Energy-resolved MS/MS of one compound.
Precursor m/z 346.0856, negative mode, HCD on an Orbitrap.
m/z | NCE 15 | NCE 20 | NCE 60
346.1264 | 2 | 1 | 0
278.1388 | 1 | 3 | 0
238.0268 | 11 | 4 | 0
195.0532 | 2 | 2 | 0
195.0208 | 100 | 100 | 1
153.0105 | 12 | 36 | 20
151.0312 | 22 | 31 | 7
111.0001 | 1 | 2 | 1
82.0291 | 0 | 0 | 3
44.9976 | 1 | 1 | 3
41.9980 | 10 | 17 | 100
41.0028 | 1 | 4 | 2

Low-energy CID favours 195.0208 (C10H8ClO2-), whereas high-energy CID favours 41.9980 (CNO-).
Which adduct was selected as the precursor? [M-H]-. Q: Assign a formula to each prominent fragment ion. 238.0268 C11H9ClNO3-; 195.0208 C10H8ClO2-; 153.0105 C8H6ClO-; 151.0312 C9H8Cl-; 41.9980 CNO-. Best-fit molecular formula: C18H18ClNO4. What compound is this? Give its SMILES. O=C(O)CC(CNC(=O)OCc1ccccc1)c1ccc(Cl)cc1.
